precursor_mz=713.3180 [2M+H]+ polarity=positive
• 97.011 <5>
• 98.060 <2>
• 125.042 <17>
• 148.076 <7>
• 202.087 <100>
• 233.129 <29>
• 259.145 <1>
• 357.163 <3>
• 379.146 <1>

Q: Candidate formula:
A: C20H24N2O2S
Q: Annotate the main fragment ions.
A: 233.129 C13H17N2O2+, 202.087 C12H12NO2+, 125.042 C7H9S+
Q: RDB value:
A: 10
Q: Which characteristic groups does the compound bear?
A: amide; lactam; benzene ring; thiophene
Q: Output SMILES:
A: CC(Cc1ccsc1)N(C)C(=O)c1ccc(CN2CCCC2=O)cc1
Q: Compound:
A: N-methyl-4-[(2-oxopyrrolidin-1-yl)methyl]-N-[1-(thiophen-3-yl)propan-2-yl]benzamide
Q: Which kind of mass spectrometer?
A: Bruker timsTOF Pro 2
Q: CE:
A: 60 eV
Q: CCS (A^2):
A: 259.1
